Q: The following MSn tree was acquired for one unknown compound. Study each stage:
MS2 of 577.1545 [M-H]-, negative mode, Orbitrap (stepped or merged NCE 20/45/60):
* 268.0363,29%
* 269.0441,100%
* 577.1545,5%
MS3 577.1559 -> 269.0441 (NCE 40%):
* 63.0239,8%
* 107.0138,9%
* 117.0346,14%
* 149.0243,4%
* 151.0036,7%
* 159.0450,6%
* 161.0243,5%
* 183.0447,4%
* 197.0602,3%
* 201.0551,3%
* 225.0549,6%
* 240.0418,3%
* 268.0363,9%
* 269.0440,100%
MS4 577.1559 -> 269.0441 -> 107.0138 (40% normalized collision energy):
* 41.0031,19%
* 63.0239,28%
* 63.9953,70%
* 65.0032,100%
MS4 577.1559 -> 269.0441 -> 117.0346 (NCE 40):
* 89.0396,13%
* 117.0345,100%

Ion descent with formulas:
C27H29O14- -(C12H20O9)-> C15H9O5- -(C9H6O3)-> C6H3O2-
C27H29O14- -(C12H20O9)-> C15H9O5- -(C7H4O4)-> C8H5O-
Question: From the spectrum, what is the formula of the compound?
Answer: C27H30O14
Question: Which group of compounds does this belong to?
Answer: Flavonoids / Flavonoid glycosides
Question: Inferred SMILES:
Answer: CC1OC(Oc2ccc(-c3cc(=O)c4c(O)cc(OC5OC(CO)C(O)C(O)C5O)cc4o3)cc2)C(O)C(O)C1O
